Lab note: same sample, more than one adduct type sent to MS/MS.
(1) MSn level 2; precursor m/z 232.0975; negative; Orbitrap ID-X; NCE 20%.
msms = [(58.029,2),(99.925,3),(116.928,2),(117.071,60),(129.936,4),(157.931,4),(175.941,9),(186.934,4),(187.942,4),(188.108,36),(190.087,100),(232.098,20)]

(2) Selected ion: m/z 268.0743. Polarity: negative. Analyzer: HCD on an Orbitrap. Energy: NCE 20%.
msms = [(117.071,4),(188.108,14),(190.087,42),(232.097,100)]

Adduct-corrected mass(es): 233.1048 from 232.0975 as [M-H]-, 233.1049 from 268.0743 as [M+Cl]-.
1. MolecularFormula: C13H15NO3
2. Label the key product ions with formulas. from the [M-H]- precursor, 190.087 C11H12NO2-; 188.108 C12H14NO-; 117.071 C9H9-
3. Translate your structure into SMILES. CC(=O)N1CCc2ccccc2C1CC(=O)O
